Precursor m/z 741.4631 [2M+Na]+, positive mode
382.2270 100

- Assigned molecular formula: C21H30FN3O
- MS2 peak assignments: 382.2270 C21H30FN3NaO+
- Sum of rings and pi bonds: 8
- MS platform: Bruker timsTOF Pro 2
- Collision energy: 20/40/60 eV combined
- Collision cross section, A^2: 286.2
